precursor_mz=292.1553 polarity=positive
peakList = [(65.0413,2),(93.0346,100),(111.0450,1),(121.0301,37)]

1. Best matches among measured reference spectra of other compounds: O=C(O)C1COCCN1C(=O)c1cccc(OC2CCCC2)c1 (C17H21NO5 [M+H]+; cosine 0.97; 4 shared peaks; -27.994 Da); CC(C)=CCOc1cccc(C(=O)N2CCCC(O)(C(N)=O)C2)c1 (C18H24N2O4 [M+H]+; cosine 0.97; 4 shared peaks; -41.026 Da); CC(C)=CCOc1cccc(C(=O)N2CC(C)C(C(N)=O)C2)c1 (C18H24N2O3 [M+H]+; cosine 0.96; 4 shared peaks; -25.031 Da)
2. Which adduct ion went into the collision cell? [M+H]+
3. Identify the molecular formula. C16H21NO4
4. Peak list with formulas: 121.0301 C7H5O2+; 93.0346 C6H5O+
5. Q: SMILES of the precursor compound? CCC(NC(=O)c1cccc(OC2CCCC2)c1)C(=O)O
6. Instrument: Bruker timsTOF Pro 2
7. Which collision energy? 60 eV
8. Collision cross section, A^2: 175.9
